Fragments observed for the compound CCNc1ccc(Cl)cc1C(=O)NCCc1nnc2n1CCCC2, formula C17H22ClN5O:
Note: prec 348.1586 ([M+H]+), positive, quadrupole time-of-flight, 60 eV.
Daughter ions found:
108.0563 52
109.0641 30
119.0735 23
128.0505 88
129.0576 55
138.1034 168
140.0273 65
150.1035 288
164.0271 999
167.1301 37
